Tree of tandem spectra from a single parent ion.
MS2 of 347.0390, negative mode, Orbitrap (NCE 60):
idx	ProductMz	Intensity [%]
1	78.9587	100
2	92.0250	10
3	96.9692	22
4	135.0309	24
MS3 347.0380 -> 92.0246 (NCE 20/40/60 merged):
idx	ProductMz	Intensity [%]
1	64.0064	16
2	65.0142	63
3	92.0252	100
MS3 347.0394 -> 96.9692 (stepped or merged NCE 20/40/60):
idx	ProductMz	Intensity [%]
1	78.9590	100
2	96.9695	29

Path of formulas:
C10H12N4O8P- -(C10H10N4O4)-> H2O4P-
1. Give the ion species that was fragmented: [M-H]-
2. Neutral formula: C10H13N4O8P
3. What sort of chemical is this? Nucleosides, nucleotides, and analogues > Purine nucleotides > Purine ribonucleotides
4. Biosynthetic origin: Carbohydrates > Nucleosides
5. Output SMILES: O=c1nc[nH]c2c1ncn2C1OC(COP(=O)(O)O)C(O)C1O
6. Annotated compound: IMP
